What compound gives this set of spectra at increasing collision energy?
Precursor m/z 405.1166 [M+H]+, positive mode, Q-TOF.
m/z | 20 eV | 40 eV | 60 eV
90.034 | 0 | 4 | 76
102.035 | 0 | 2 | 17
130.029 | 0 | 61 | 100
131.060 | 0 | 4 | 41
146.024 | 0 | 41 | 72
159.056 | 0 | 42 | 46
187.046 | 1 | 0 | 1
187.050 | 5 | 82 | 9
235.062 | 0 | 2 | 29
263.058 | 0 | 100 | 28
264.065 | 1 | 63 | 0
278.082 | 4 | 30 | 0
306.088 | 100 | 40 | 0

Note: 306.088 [C17H12N3O3+] is the top peak at low CE, replaced by 130.029 [C8H4NO+] once the energy is high.
{"fragments": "306.088 C17H12N3O3+; 187.050 C10H7N2O2+; 159.056 C9H7N2O+; 146.024 C8H4NO2+; 131.060 C8H7N2+; 130.029 C8H4NO+; 90.034 C6H4N+", "formula": "C19H15F3N4O3", "smiles": "Cn1nc(C(=O)Nc2ccccc2C(=O)NCC(F)(F)F)c2ccccc2c1=O"}
